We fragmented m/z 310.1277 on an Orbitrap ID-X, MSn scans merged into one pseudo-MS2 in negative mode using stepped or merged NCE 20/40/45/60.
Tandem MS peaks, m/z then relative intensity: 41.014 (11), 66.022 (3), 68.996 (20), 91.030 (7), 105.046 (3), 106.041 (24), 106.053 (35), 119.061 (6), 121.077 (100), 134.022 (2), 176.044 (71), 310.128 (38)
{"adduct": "[M-H]-", "formula": "C14H16F3N5", "smiles": "Cc1cc(C(F)(F)F)nc(N2CCC(c3ncc[nH]3)CC2)n1"}
